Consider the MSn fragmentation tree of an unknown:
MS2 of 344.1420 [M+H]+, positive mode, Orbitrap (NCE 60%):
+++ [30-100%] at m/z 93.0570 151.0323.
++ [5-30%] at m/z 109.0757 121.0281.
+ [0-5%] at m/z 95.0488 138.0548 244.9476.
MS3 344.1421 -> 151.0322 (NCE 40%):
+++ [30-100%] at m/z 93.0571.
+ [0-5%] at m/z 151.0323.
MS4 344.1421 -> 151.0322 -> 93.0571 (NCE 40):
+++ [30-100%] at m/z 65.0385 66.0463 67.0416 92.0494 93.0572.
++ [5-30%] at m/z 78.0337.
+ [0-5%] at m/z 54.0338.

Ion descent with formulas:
C18H22N3O2S+ -(C11H15NO2)-> C7H7N2S+ -(CNS)-> C6H7N+
1. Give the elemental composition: C18H21N3O2S
2. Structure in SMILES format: CC(C)COc1ccc(C(=O)NC(=S)NCc2cccnc2)cc1
